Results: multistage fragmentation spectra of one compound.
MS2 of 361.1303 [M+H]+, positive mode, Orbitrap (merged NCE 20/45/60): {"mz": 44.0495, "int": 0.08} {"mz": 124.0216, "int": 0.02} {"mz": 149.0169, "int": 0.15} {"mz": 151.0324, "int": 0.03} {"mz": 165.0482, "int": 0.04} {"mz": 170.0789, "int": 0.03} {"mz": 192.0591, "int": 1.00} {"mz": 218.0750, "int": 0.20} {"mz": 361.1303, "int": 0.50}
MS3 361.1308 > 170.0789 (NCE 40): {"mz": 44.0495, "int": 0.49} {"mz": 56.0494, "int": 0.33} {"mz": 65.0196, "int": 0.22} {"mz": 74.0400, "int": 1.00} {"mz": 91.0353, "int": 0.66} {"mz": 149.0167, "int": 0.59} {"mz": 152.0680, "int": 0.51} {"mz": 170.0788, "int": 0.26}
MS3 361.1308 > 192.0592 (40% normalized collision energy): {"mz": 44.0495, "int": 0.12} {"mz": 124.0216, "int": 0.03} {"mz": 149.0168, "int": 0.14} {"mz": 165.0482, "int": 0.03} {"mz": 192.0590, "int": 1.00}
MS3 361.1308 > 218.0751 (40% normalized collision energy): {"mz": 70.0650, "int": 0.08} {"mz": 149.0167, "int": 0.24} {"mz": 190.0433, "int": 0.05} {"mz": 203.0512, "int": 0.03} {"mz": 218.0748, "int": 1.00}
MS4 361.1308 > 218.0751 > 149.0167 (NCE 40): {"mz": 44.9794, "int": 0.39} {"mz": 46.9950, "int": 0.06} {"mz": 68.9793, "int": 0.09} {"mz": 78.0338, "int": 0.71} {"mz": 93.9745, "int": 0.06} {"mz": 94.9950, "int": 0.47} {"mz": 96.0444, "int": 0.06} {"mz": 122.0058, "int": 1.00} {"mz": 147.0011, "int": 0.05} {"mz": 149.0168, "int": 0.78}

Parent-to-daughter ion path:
C15H20F3N4OS+ -(C9H9N3S)-> C6H11F3NO+
C15H20F3N4OS+ -(C6H10F3NO)-> C9H10N3S+
C15H20F3N4OS+ -(C4H8F3NO)-> C11H12N3S+ -(C4H7N)-> C7H5N2S+
1. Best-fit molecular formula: C15H19F3N4OS
2. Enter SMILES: Cc1cc2c(N3CCN(CC(C)(O)C(F)(F)F)CC3)ncnc2s1
